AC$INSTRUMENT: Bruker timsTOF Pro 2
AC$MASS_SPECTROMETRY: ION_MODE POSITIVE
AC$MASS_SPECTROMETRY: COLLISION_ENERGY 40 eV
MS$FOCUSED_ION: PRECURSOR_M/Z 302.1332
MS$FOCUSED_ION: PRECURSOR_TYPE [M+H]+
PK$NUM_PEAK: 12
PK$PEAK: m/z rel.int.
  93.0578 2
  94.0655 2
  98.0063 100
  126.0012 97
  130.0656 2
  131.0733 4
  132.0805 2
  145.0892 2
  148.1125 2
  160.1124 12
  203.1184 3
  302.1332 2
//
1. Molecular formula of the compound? C16H19N3OS
2. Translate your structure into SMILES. C(c1ccccn1)C1CCN(C(=O)c2cnc(C)s2)CC1
3. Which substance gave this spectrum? 2-{[1-(2-methyl-1,3-thiazole-5-carbonyl)piperidin-4-yl]methyl}pyridine
